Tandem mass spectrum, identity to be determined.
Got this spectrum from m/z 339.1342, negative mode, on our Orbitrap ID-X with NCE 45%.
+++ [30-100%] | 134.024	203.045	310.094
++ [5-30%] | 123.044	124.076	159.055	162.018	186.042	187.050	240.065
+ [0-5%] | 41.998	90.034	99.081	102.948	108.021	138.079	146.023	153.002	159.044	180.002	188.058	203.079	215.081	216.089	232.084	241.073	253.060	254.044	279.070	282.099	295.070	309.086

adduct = [M-H]-
neutral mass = 340.1423
precursor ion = C19H19N2O4-
fragments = 310.094 C17H14N2O4-; 203.045 C10H7N2O3-; 188.058 C10H8N2O2-; 187.050 C10H7N2O2-; 186.042 C10H6N2O2-; 159.055 C9H7N2O-; 123.044 C7H7O2-; 108.021 C6H4O2-
formula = C19H20N2O4
rdbe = 11
groups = phenol; methoxy; benzene ring; pyrazole
smiles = CCOc1ccc(-c2n[nH]c(C)c2Oc2cccc(OC)c2)c(O)c1
